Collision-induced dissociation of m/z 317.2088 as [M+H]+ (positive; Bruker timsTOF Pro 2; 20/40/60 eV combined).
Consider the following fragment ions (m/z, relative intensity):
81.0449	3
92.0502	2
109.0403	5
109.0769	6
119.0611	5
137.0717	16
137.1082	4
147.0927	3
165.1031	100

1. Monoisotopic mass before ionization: 316.2012
2. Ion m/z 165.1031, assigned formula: C9H13N2O+
3. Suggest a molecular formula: C16H24N6O
4. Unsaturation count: 8
5. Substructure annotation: amide; piperidine; pyrazole
6. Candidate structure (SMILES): C(=O)(c1cn(CC)nc1C(C)C)N1CCCC(n2cncn2)C1
